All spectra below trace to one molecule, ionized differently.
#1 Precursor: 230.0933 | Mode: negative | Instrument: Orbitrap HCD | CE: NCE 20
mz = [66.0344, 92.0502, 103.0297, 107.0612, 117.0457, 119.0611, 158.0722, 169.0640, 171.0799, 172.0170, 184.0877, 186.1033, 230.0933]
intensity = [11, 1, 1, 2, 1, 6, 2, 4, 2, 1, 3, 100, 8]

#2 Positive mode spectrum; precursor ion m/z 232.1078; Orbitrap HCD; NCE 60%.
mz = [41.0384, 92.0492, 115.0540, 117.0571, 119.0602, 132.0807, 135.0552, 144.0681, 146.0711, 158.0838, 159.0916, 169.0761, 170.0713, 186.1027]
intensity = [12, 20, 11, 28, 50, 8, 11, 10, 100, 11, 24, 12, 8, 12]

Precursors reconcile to 231.1006 from 230.0933 as [M-H]-; 231.1005 from 232.1078 as [M+H]+.
Question: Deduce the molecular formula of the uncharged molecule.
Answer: C12H13N3O2
Question: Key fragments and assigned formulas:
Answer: from the [M+H]+ precursor, 186.1027 C11H12N3+; 169.0761 C11H9N2+; 158.0838 C10H10N2+; 146.0711 C8H8N3+; 41.0384 C3H5+
Question: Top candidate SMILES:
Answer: Cc1cnc2c(c1)c(C1CC1)nn2CC(=O)O
